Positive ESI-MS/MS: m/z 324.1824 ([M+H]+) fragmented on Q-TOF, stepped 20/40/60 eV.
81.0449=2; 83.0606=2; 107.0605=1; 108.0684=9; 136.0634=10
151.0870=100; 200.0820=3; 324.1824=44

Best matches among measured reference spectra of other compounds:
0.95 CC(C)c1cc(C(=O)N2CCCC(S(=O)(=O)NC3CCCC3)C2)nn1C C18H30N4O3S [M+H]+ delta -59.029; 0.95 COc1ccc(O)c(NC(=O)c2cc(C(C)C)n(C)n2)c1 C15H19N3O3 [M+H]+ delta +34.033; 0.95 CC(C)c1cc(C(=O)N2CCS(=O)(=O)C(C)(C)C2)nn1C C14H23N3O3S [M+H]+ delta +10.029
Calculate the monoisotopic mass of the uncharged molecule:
323.1746
Candidate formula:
C18H21N5O
Main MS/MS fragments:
151.0870 C8H11N2O+; 108.0684 C6H8N2+
Moieties:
amide, benzene ring, pyrazole
Propose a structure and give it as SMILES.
Cc1cnn(-c2ccccc2)c1NC(=O)c1cc(C(C)C)n(C)n1
Exam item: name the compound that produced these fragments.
1-methyl-N-(4-methyl-1-phenyl-1H-pyrazol-5-yl)-5-(propan-2-yl)-1H-pyrazole-3-carboxamide
